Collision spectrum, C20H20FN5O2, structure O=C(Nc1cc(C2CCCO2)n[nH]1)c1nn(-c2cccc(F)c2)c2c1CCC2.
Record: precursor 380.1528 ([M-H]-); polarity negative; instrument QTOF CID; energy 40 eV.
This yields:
BEGIN PEAKS
134.042=4
148.054=3
178.062=7
201.084=100
END PEAKS
